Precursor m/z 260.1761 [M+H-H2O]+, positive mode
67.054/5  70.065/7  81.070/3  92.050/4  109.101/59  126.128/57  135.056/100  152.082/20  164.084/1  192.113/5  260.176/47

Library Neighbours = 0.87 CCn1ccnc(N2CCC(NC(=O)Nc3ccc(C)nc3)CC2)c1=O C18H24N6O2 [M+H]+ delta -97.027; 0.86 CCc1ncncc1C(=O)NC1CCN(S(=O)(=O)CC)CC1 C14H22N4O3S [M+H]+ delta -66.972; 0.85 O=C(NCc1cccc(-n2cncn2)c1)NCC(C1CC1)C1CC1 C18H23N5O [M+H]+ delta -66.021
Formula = C15H23N3O2
Fragments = 192.113 C10H14N3O+; 152.082 C7H10N3O+; 135.056 C7H7N2O+; 126.128 C8H16N+; 109.101 C8H13+; 92.050 C6H6N+; 70.065 C4H8N+; 67.054 C5H7+
Smiles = CC(C)C(O)C1(CNC(=O)NCc2cccnc2)CC1
Name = 3-{[1-(1-hydroxy-2-methylpropyl)cyclopropyl]methyl}-1-[(pyridin-3-yl)methyl]urea
Instrument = Bruker timsTOF Pro 2
Collision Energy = 20 eV
Ccs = 162.6
